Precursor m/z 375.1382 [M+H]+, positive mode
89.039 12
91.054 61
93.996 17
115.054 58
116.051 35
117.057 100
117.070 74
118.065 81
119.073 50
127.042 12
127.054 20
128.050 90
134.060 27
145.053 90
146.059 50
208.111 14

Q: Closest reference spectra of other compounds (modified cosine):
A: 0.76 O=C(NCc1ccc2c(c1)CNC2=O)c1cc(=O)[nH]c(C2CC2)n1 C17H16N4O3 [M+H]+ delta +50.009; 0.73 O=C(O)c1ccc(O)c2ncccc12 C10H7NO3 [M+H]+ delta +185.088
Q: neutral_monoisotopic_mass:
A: 374.1300
Q: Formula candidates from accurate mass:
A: C10H21F6N4O2P (+0.8 ppm), C19H22N2O4S (+2.4 ppm), C11H26N4O6S2 (+4.1 ppm), C13H27ClN2O6S (+8.3 ppm), C24H22O2S (-8.4 ppm); 113 CHNOPSFCl formulas within 10 ppm
Q: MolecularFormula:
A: C19H22N2O4S
Q: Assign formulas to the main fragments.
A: 145.053 C9H7NO+; 128.050 C9H6N+; 118.065 C8H8N+; 117.070 C9H9+; 117.057 C8H7N+
Q: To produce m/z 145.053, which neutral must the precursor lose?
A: C10H16NO3S
Q: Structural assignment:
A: CNS(=O)(=O)c1ccc2c(c1)CCN2C(=O)CC(O)Cc1ccccc1
Q: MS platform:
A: Bruker timsTOF Pro 2
Q: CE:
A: 60 eV
Q: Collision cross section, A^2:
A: 194.0
